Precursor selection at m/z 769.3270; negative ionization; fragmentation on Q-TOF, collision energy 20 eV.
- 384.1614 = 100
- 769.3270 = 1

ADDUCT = [2M-H]-
FORMULA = C25H23NO3
FRAGMENTS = 384.1614 C25H22NO3-
